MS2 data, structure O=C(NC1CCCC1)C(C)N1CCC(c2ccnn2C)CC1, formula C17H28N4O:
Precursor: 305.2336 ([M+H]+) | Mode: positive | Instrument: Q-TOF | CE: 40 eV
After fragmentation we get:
strong (>30%): 192.150 [C11H18N3+] 96.082 [C6H10N+]
medium (5-30%): 95.061 [C5H7N2+] 149.108 [C9H13N2+]
weak (<5%): 135.092 [C8H11N2+] 123.092 [C7H11N2+]
CCS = 182.6
